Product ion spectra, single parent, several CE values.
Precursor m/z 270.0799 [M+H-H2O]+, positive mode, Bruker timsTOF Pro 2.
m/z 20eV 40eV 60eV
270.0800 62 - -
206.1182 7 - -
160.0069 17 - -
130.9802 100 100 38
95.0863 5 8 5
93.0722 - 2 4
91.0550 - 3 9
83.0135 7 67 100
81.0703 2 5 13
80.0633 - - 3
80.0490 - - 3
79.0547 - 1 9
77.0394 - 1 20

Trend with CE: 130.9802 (C4H3O3S+) dominant early, 83.0135 (C4H3O2+) dominant late.
Question: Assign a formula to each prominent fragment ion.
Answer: 160.0069 C5H6NO3S+; 130.9802 C4H3O3S+; 83.0135 C4H3O2+; 81.0703 C6H9+; 77.0394 C6H5+
Question: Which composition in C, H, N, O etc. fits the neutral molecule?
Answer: C12H17NO5S
Question: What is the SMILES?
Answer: O=C(O)C1CCCCC1CNS(=O)(=O)c1ccco1
Question: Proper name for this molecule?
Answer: rac-(1R,2S)-2-[(furan-2-sulfonamido)methyl]cyclohexane-1-carboxylic acid
